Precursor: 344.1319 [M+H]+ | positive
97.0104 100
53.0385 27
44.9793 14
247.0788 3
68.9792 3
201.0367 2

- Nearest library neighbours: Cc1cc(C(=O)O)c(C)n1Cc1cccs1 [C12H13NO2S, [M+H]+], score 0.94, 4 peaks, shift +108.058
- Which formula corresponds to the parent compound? C19H21NO3S
- Assign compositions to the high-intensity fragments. 97.0104 C5H5S+, 53.0385 C4H5+
- What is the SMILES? c1(OCc2cccs2)ccc(CNCc2ccco2)cc1OCC
- Instrument: Orbitrap ID-X, MSn scans merged into one pseudo-MS2
- Which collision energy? merged NCE 15/20/40/60
